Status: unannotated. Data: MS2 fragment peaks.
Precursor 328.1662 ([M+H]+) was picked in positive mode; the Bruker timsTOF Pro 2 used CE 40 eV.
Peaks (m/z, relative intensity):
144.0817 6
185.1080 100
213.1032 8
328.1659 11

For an [M+H]+ ion, the uncharged species has mass 328.1662 - 1.0073 = 327.1589 Da.
formula_candidates=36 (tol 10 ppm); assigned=C18H21N3O3; error=+1.9 ppm; rdbe=10
Going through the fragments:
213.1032 C13H13N2O+, loss of C5H9NO2
185.1080 C12H13N2+, loss of C6H9NO3
Suggested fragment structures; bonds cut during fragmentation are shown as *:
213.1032 *C(=O)Cc1c(C)nn(-c2ccccc2)c1C
185.1080 *Cc1c(C)nn(-c2ccccc2)c1C
Compound: 1-[2-(3,5-dimethyl-1-phenyl-1H-pyrazol-4-yl)acetyl]pyrrolidine-3-carboxylic acid. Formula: C18H21N3O3. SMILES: Cc1nn(-c2ccccc2)c(C)c1CC(=O)N1CCC(C(=O)O)C1.
The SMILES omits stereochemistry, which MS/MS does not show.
